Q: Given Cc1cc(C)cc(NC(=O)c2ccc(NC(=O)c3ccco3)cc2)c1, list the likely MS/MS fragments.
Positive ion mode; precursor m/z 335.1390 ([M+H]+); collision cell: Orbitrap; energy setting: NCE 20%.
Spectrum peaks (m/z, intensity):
peak_mz|RelativeIntensity
70.0648|2
122.0961|4
188.0705|6
214.0500|40
335.1396|100
